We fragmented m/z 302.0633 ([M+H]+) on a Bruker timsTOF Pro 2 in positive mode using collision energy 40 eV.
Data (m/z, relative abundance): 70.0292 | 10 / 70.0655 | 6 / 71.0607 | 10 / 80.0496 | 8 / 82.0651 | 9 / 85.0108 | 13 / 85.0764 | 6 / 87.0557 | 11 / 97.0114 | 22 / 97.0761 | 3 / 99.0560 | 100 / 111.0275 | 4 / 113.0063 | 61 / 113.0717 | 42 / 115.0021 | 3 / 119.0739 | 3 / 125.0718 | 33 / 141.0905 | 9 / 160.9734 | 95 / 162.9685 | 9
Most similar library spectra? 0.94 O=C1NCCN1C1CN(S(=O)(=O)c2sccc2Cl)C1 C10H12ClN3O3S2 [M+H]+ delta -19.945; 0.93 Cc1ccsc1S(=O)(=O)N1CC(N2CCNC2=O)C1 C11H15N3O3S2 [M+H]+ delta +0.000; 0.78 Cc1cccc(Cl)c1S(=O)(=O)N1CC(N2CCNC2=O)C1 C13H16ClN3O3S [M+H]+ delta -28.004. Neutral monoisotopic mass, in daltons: 301.0555. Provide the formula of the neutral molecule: C11H15N3O3S2. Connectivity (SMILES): Cc1ccc(S(=O)(=O)N2CC(N3CCNC3=O)C2)s1.
